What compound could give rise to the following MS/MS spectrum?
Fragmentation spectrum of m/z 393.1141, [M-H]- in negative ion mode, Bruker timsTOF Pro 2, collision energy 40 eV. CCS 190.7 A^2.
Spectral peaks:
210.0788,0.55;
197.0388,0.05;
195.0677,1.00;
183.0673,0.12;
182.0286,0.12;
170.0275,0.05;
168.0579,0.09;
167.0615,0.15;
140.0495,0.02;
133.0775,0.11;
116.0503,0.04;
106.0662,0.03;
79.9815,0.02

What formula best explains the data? C19H18N6O2S
Inferred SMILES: c1(-c2ccccc2)nnc2ccc(NCc3ccc(S(N)(=O)=O)cc3C)nn12
